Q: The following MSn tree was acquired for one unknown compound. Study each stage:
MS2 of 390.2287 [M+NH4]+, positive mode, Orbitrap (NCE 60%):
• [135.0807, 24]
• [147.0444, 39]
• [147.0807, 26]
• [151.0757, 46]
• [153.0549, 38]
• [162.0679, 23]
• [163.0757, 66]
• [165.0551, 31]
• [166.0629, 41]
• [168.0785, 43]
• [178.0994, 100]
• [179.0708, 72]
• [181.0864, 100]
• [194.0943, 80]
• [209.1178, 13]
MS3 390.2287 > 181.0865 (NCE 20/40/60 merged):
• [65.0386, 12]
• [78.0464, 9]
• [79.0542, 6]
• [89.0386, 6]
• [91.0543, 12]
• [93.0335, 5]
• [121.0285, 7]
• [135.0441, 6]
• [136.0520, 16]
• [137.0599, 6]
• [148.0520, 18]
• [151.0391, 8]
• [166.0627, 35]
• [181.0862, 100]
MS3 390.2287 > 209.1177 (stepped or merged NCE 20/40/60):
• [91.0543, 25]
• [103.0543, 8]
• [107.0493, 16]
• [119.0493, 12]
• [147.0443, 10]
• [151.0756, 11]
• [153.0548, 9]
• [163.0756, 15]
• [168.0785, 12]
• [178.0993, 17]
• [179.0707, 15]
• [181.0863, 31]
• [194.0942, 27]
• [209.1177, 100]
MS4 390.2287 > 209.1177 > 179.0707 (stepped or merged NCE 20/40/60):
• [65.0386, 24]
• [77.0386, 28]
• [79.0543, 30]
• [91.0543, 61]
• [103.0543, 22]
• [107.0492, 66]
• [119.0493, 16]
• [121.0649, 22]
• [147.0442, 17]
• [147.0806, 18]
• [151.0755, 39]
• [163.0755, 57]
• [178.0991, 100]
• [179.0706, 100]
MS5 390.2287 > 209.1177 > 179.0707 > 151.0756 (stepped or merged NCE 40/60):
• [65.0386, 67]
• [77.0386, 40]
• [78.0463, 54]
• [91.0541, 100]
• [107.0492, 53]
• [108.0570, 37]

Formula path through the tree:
C22H32NO5+ -(C12H19NO2)-> C10H13O3+
C22H32NO5+ -(C10H15NO2)-> C12H17O3+ -(C2H6)-> C10H11O3+ -(CO)-> C9H11O2+
{"formula": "C22H28O5", "class": "Benzene and substituted derivatives / Phenylpropanes", "smiles": "C=CCc1ccc(OC(C)Cc2cc(OC)c(OC)c(OC)c2)c(OC)c1"}
